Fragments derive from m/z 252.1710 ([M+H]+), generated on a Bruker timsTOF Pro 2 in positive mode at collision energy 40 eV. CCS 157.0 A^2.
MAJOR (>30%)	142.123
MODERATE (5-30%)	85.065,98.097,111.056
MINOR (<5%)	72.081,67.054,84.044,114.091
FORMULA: C13H21N3O2
RDBE: 5
SMILES: Cc1cc(O)nc(C(C)N(C)CC2CCCO2)n1
